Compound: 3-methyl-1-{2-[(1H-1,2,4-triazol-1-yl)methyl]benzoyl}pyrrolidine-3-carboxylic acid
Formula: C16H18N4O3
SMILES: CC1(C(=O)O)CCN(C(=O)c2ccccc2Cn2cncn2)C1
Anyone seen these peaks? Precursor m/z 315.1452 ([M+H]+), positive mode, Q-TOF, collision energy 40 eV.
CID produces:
91.055 18
119.050 55
132.045 3
146.061 28
159.057 16
186.067 35
200.108 3
246.113 100
CCS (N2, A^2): 170.8
